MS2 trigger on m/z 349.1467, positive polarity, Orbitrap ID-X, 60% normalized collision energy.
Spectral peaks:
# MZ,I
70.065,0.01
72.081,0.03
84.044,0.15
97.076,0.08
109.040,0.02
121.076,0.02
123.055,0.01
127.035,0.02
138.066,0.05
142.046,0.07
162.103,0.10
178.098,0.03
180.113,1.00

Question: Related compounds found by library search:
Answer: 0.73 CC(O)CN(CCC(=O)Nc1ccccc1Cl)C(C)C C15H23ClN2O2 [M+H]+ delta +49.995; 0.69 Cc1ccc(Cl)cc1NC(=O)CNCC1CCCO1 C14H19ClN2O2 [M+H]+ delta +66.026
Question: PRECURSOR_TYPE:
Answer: [M+H]+
Question: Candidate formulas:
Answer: C17H18F2N4O2 (-1.0 ppm), C9H20ClF3N8O (-1.9 ppm), C18H22FN2O2P (-2.5 ppm), C14H24F4O3S (+3.4 ppm), C14H19F3N4O3 (-4.3 ppm); 39 CHNOPSFCl formulas within 5 ppm
Question: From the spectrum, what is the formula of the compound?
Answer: C17H18F2N4O2
Question: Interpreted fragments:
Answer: 180.113 C9H14N3O+, 162.103 C9H12N3+, 97.076 C5H9N2+
Question: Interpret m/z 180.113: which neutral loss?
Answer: C8H5F2NO
Question: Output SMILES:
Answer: Cc1cc(OCC(=O)Nc2ccc(F)cc2F)nc(N2CCCC2)n1
Question: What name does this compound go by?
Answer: N-(2,4-difluorophenyl)-2-{[6-methyl-2-(pyrrolidin-1-yl)pyrimidin-4-yl]oxy}acetamide
